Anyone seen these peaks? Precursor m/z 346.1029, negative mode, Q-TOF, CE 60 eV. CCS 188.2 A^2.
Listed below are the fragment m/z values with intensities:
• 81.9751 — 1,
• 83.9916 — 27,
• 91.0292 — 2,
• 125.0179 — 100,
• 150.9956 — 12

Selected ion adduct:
[M-H]-
Exact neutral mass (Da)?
347.1104
What's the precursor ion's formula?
C17H17FN3O2S-
Exercise: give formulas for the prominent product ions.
150.9956 C6H3N2OS-; 125.0179 C5H5N2S-; 83.9916 C3H2NS-
What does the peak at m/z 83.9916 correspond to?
C3H2NS-
The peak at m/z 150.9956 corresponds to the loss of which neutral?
C11H14FNO
Based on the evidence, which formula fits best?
C17H18FN3O2S
Sum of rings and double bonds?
10
Functional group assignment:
urea, benzene ring, thiazole, aryl fluoride
Deduced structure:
O=C(NCC1(c2cccc(F)c2)CC1)Nc1nc2c(s1)COCC2
